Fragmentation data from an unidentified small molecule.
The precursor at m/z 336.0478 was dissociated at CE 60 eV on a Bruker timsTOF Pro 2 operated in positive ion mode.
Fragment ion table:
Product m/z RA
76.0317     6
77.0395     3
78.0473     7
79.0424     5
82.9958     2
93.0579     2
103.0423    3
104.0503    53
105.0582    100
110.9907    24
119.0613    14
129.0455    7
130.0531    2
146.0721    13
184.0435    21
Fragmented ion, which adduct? [M+H]+. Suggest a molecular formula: C14H13N3O3S2. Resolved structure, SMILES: CS(=O)(=O)c1cccc(NCc2noc(-c3cccs3)n2)c1.
